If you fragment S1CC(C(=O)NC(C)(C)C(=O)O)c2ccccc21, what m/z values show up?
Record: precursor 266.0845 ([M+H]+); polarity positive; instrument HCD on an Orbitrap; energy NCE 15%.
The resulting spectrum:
peak 58.0649 / 42 C3H8N+; peak 104.0702 / 80 C4H10NO2+; peak 135.0260 / 87 C8H7S+; peak 220.0789 / 100 C12H14NOS+; peak 248.0736 / 14 C13H14NO2S+; peak 266.0842 / 43 C13H16NO3S+
